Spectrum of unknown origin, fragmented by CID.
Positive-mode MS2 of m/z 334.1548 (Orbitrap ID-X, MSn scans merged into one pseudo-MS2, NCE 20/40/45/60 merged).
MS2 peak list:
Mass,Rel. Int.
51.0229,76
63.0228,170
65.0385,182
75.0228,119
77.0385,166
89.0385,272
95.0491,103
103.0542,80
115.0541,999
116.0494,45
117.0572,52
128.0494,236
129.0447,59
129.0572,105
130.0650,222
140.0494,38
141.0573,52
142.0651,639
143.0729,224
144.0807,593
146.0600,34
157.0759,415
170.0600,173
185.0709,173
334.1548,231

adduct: [M+H]+
formula: C20H19N3O2
smiles: CCOc1ccccc1C=NNC(=O)c1cc2ccccc2nc1C
